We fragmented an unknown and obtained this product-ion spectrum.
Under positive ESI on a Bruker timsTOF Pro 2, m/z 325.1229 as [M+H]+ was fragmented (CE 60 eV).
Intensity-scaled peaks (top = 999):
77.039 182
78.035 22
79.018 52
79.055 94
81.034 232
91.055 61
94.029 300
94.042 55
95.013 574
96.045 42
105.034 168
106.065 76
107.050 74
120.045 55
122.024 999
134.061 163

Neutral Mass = 324.1144
Precursor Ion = C15H21N2O4S+
Fragments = 134.061 C8H8NO+; 122.024 C6H4NO2+; 105.034 C7H5O+; 95.013 C5H3O2+; 94.029 C5H4NO+; 81.034 C5H5O+; 79.055 C6H7+; 77.039 C6H5+
Formula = C15H20N2O4S
Rdbe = 7
Groups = amide; sulfonamide; furan; alkyne
Smiles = C#CCN(C(=O)c1ccc(CNS(C)(=O)=O)o1)C1CCCC1
Name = N-cyclopentyl-5-(methanesulfonamidomethyl)-N-(prop-2-yn-1-yl)furan-2-carboxamide
